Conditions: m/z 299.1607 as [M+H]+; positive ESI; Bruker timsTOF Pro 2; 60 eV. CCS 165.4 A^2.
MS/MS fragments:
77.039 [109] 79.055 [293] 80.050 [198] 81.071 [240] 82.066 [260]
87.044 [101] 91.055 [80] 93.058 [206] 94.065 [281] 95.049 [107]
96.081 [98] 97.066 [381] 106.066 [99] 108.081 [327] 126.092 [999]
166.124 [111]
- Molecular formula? C14H22N2O5
- Annotated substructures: carboxylic acid; amide; pyrrolidine
- Connectivity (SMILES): CNC(=O)C12CCOCC1CN(C(=O)C(C)(C)C(=O)O)C2
